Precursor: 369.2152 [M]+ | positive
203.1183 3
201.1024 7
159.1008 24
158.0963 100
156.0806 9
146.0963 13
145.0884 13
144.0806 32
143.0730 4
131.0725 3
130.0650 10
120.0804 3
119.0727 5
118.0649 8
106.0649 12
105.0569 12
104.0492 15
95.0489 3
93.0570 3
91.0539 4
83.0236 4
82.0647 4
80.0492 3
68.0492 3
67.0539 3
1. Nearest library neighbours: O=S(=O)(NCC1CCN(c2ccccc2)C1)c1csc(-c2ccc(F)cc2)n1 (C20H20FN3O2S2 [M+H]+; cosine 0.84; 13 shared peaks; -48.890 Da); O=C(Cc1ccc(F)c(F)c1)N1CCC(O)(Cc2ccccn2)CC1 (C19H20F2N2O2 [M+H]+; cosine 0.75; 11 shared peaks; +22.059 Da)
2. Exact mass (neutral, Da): 369.2165
3. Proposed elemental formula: C20H27N5O2
4. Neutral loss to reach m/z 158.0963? C9H15N4O2
5. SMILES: c1(C)noc(C2CCCN(C(=O)NCC3CCN(c4ccccc4)C3)C2)n1
6. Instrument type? Orbitrap ID-X
7. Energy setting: 60% (normalized)
